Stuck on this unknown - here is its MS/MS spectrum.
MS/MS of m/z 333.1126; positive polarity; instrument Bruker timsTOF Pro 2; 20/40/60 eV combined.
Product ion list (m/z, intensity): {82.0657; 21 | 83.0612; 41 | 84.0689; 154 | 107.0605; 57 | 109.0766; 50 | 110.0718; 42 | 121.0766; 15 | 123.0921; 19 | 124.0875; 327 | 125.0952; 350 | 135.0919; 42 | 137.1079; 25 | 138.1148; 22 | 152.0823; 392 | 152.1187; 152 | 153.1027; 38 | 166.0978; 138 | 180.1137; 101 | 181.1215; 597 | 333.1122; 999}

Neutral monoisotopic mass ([M+H]+): 333.1126 - 1.0073 = 332.1053 Da
Mass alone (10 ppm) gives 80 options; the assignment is C16H17ClN4O2, error +4.0 ppm, RDBE 10.
Which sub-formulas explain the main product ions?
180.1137 C9H14N3O+, loss of C7H4ClNO
166.0978 C8H12N3O+, loss of C8H6ClNO
152.1187 C8H14N3+, loss of C8H4ClNO2
152.0823 C7H10N3O+, loss of C9H8ClNO
124.0875 C6H10N3+, loss of C10H8ClNO2
Give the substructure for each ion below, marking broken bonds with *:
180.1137 *C(C)C(=O)Nc1c(C)nn(C)c1C
152.0823 *C(=O)Nc1c(C)nn(C)c1C
124.0875 *Nc1c(C)nn(C)c1C
Matched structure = 2-(2-chloro-4-cyanophenoxy)-N-(1,3,5-trimethyl-1H-pyrazol-4-yl)propanamide, C16H17ClN4O2, Cc1nn(C)c(C)c1NC(=O)C(C)Oc1ccc(C#N)cc1Cl
